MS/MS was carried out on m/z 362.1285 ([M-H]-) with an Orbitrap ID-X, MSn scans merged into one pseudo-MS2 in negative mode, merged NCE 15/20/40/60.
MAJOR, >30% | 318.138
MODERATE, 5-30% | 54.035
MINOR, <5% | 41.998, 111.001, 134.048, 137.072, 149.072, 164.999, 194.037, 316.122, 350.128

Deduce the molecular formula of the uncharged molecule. C18H22ClN3O3. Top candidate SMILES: CCC(NC(=O)Cc1c(C)nn(C)c1C)(C(=O)O)c1ccc(Cl)cc1.
